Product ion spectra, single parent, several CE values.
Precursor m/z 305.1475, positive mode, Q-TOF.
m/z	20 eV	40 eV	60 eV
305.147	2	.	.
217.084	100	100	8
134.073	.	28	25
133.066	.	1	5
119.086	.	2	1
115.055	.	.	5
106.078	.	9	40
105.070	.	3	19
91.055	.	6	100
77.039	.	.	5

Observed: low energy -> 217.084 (C11H12F3O+) base peak; high energy -> 91.055 (C7H7+) base peak.
Q: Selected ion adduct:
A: [M+H]+
Q: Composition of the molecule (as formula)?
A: C14H19F3N2O2
Q: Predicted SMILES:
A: Cc1cc(CN(C)CC(N)=O)cc(C)c1OCC(F)(F)F
